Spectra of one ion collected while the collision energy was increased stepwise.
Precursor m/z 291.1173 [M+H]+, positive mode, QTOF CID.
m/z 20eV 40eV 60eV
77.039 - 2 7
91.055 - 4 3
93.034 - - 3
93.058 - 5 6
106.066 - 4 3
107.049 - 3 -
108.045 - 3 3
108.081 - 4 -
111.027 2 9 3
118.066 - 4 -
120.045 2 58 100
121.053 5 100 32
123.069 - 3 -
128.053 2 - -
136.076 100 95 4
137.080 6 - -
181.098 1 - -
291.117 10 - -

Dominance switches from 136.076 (C8H10NO+) to 120.045 (C7H6NO+) across the collision energy range.
FRAGMENTS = 136.076 C8H10NO+; 121.053 C7H7NO+; 120.045 C7H6NO+
FORMULA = C15H18N2O2S
SMILES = COc1ccccc1NCC(=O)NCCc1cccs1
